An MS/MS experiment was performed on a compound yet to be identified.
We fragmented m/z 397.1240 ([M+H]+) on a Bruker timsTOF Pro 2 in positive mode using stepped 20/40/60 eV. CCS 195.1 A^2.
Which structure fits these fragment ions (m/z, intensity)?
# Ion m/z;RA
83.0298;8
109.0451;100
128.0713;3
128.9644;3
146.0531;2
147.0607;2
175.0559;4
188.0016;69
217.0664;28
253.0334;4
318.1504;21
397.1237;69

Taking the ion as [M+H]+, the neutral mass is 397.1240 - 1.0073 = 396.1167 Da.
175 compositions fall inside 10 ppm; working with C18H21FN2O5S (+3.0 ppm; RDBE 9).
Consistent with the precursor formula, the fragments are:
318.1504 C18H21FNO3+, loss of HNO2S
217.0664 C13H10FO2+, loss of C5H12N2O3S
188.0016 C6H6NO4S+, loss of C12H16FNO
175.0559 C11H8FO+, loss of C7H14N2O4S
109.0451 C7H6F+, loss of C11H16N2O5S; fluorobenzyl
Cleavage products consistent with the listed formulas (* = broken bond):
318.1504 *c1cc(C(=O)N(Cc2cccc(F)c2)CC2CCCO2)c(C)o1
188.0016 *C(=O)c1cc(S(N)(=O)=O)oc1C
109.0451 *Cc1cccc(F)c1
The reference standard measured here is N-[(3-fluorophenyl)methyl]-2-methyl-N-[(oxolan-2-yl)methyl]-5-sulfamoylfuran-3-carboxamide, C18H21FN2O5S, O=S(N)(=O)c1cc(C(=O)N(Cc2cccc(F)c2)CC2CCCO2)c(C)o1.
